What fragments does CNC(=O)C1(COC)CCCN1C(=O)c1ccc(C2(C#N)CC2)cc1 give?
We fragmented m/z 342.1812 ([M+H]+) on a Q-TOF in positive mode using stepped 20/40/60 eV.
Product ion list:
114.0921 2% [C6H12NO+]
115.0552 30% [C9H7+]
116.0501 4% [C8H6N+]
140.0506 4% [C10H6N+]
141.0581 7% [C10H7N+]
142.0662 11% [C10H8N+]
170.0617 100% [C11H8NO+]
283.1446 69% [C17H19N2O2+]
310.1553 11% [C18H20N3O2+]
311.1441 8% [C18H19N2O3+]
Ion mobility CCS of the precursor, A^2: 188.6
